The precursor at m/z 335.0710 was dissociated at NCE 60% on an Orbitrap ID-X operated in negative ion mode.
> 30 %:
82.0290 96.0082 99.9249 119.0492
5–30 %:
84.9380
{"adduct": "[M-H]-", "precursor_ion": "C15H15N2O5S-", "formula": "C15H16N2O5S", "smiles": "CC(=O)c1cccc(S(=O)(=O)N2CC(N3C(=O)CCC3=O)C2)c1"}
